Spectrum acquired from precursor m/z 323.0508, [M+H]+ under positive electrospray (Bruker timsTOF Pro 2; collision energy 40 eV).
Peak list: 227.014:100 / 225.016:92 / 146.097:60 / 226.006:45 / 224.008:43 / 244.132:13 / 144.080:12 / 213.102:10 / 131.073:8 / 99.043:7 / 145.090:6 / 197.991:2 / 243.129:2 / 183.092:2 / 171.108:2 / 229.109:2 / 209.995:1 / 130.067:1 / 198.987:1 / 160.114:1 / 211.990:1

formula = C13H15BrN4O
precursor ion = C13H16BrN4O+
fragments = 225.016 C10H12BrN+, 224.008 C10H11BrN+, 146.097 C10H12N+
smiles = Cc1cc2c(cc1Br)N(Cc1nc(=O)[nH][nH]1)CCC2
